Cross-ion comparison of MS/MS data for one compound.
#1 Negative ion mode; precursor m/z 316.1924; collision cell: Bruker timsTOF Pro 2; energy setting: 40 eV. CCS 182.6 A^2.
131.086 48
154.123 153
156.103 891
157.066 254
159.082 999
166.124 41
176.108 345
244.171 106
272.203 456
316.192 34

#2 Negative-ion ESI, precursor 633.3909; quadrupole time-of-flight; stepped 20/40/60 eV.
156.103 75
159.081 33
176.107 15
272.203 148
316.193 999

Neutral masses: 317.1997 from 316.1924 as [M-H]-, 317.1991 from 633.3909 as [2M-H]-.
{"formula": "C19H27NO3", "fragments": "from the [M-H]- precursor, 272.203 C18H26NO-; 176.108 C11H14NO-; 159.082 C11H11O-; 157.066 C11H9O-; 156.103 C8H14NO2-", "smiles": "Cc1ccc(CCC(=O)N2CCCC(CC(=O)O)CC2)c(C)c1"}
